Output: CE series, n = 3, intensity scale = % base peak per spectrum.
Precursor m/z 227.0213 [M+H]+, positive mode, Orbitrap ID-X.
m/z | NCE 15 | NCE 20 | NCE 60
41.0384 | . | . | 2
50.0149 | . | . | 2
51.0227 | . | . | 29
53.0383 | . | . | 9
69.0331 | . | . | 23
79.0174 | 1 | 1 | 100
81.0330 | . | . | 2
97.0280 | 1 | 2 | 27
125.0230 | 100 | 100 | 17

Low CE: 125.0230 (C6H5O3+) most intense. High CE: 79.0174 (C5H3O+) most intense.
Fragment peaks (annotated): 125.0230 C6H5O3+, 97.0280 C5H5O2+, 79.0174 C5H3O+, 69.0331 C4H5O+, 51.0227 C4H3+. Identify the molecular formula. C9H7ClN2O3. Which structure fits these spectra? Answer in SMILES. O=C(O)c1ccc(Cn2cc(Cl)cn2)o1.
